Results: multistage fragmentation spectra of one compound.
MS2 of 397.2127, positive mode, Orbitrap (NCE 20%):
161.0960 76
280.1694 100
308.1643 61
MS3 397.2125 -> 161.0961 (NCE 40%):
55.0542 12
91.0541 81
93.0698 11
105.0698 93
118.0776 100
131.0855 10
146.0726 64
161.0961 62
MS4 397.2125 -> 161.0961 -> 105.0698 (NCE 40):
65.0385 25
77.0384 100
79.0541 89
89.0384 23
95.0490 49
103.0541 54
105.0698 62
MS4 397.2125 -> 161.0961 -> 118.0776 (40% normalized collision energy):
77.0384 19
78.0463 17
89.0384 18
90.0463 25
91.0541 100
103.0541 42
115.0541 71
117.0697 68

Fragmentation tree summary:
C23H29N2O4+ -(C12H16N2O3)-> C11H13O+ -(C3H4O)-> C8H9+
C23H29N2O4+ -(C12H16N2O3)-> C11H13O+ -(C2H3O)-> C9H10+
Ionized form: [M+H]+. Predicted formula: C23H28N2O4. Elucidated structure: COC(=O)CNC(=O)C(Cc1ccccc1)NC(=O)c1ccc(C(C)(C)C)cc1.
